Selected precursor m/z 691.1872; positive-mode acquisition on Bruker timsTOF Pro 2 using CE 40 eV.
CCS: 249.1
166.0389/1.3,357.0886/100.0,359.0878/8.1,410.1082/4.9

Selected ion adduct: [2M+Na]+
What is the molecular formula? C16H18N2O4S
